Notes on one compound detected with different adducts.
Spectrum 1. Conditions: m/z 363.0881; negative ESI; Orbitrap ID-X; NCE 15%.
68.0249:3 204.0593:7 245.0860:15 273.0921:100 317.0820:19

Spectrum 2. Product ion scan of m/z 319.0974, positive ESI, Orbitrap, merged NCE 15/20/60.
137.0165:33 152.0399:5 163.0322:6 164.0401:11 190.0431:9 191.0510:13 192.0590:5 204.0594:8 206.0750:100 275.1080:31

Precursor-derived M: 318.0899 from 363.0881 as [M+HCOO]-; 318.0901 from 319.0974 as [M+H]+.
Q: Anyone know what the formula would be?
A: C13H14N6O2S
Q: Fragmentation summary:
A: from the [M+H]+ precursor, 275.1080 C12H15N6S+, 206.0750 C10H12N3S+, 191.0510 C9H9N3S+, 164.0401 C8H8N2S+, 137.0165 C6H5N2S+
Q: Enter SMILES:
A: CCc1cc2c(NCCn3cc(C(=O)O)nn3)ncnc2s1
